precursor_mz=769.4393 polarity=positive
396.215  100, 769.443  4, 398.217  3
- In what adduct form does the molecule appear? [2M+Na]+
- Formula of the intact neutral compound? C22H31NO4
- Precursor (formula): C44H62N2NaO8+
- Annotated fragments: 396.215 C22H31NNaO4+
- MS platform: Bruker timsTOF Pro 2
- Collision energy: stepped 20/40/60 eV
- Collision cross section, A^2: 283.9
